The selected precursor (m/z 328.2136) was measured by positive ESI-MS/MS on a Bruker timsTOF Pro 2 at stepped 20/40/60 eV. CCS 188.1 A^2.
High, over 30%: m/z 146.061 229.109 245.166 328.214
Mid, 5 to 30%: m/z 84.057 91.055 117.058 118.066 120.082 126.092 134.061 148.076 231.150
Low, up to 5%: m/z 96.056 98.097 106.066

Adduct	[M+H]+
Candidate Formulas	C18H25N5O (+1.3 ppm), C16H30N3O2P (-3.8 ppm), C15H31F2NO2S (+6.0 ppm), C12H30ClN5O3 (+8.0 ppm), C11H30N5O4P (+8.5 ppm); 18 CHNOPSFCl formulas within 10 ppm
Formula	C18H25N5O
Fragments	245.166 C15H21N2O+, 229.109 C12H13N4O+, 146.061 C9H8NO+
Groups	amide, aniline nitrogen, benzene ring, piperidine
Smiles	Cc1cc(C(=O)N2CCCC(C)C2)ccc1NCc1ncnn1C
Name	2-methyl-N-[(1-methyl-1H-1,2,4-triazol-5-yl)methyl]-4-(3-methylpiperidine-1-carbonyl)aniline
